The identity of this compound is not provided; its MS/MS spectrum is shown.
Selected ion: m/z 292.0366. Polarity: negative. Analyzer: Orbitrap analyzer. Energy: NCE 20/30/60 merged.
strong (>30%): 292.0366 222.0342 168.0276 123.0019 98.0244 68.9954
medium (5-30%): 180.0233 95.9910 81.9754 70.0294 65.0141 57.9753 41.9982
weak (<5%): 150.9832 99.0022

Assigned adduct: [M-H]-. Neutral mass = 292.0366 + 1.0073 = 293.0439 Da.
Searched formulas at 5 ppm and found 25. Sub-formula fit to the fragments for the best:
C8H12F4NO4P -0.4 ppm, 87%
C9H12ClF4NO3 -1.0 ppm, 87%
C10H10F3N3O2S -2.4 ppm, 100%
Since C10H10F3N3O2S explains more fragment intensity than any rival, it was chosen (-2.4 ppm, RDBE 6).
Fragment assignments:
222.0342 C9H8N3O2S-, loss of CHF3
168.0276 C5H5F3NO2-, loss of C5H4N2S
123.0019 C5H3N2S-, loss of C5H6F3NO2
98.0244 C4H4NO2-, loss of C6H5F3N2S
68.9954 CF3-, loss of C9H9N3O2S
Substructures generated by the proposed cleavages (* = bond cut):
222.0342 *C(C)(O)CNC(=O)c1csc2cncn12
168.0276 *C(=O)NCC(C)(O)C(F)(F)F
123.0019 *c1csc2cncn12
98.0244 *C(=O)NCC(*)(C)O
Assigned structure CC(O)(CNC(=O)c1csc2cncn12)C(F)(F)F; molecular formula C10H10F3N3O2S.
